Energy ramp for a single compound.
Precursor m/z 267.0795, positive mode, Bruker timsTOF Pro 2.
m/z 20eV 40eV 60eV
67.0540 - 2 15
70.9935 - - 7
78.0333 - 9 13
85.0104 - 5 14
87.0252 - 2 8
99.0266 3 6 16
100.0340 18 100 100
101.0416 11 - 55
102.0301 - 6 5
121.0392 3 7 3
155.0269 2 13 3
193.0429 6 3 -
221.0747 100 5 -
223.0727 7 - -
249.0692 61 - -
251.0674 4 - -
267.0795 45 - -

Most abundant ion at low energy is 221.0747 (C11H13N2OS+); at high energy it is 100.0340 (C5H8S+).
adduct: [M+H]+
formula: C12H14N2O3S
smiles: O=C(NCC1CCCS1)c1ccc(C(=O)O)nc1
name: 5-{[(thiolan-2-yl)methyl]carbamoyl}pyridine-2-carboxylic acid
